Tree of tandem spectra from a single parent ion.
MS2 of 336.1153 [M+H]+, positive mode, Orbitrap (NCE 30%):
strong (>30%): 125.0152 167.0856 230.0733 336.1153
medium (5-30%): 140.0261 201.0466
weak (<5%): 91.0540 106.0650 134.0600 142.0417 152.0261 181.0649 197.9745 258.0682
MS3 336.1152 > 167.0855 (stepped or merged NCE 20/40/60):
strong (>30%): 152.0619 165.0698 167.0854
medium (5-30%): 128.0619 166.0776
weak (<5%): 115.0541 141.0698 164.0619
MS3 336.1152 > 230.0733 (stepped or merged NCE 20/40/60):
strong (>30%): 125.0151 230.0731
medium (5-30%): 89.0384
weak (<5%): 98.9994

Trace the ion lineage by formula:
C21H19ClNO+ -(C8H8ClNO)-> C13H11+
C21H19ClNO+ -(C7H6O)-> C14H13ClN+
Q: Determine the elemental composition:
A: C21H18ClNO
Q: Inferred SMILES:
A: O=C(NCc1ccccc1Cl)C(c1ccccc1)c1ccccc1
